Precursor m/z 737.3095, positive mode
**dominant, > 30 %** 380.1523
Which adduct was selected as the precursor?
[2M+Na]+
Formula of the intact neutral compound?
C20H24ClN3O
Instrument:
Bruker timsTOF Pro 2
CE:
stepped 20/40/60 eV
Collision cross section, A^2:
270.2
